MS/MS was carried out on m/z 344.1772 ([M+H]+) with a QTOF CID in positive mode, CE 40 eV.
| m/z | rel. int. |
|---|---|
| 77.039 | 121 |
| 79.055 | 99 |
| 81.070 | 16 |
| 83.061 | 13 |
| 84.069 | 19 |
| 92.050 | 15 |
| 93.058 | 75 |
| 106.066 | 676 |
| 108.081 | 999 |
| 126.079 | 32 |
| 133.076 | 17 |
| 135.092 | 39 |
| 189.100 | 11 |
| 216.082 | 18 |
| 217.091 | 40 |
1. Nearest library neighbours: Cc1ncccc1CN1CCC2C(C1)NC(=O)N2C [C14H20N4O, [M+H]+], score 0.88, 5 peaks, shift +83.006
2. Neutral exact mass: 343.1696
3. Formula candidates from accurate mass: C19H22FN3O2 (+0.9 ppm), C10H25N5O8 (-1.1 ppm), C14H31ClNO4P (+5.8 ppm); 41 CHNOPSFCl formulas within 10 ppm
4. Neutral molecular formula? C19H22FN3O2
5. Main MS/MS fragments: 108.081 C7H10N+, 106.066 C7H8N+, 77.039 C6H5+
6. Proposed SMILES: Cc1cncc(CN2CCN(C(=O)COc3ccc(F)cc3)CC2)c1
